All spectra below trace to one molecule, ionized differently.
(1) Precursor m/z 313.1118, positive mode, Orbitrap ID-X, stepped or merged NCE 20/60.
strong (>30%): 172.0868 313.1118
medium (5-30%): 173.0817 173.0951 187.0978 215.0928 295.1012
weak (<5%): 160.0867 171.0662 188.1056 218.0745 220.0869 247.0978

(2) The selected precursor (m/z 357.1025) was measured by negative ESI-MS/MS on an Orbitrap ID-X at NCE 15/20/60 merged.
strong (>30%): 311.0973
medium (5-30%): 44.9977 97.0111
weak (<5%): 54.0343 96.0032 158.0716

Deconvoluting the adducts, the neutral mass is 312.1045 from 313.1118 as [M+H]+, 312.1043 from 357.1025 as [M+HCOO]-.
Formula:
C16H16N4OS
Which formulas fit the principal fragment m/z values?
from the [M+H]+ precursor, 295.1012 C16H15N4S+; 215.0928 C11H11N4O+; 187.0978 C10H11N4+; 173.0817 C9H9N4+; 172.0868 C10H10N3+
Top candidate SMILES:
Cn1nc(-c2ccncc2)cc1CNC(=O)Cc1cccs1
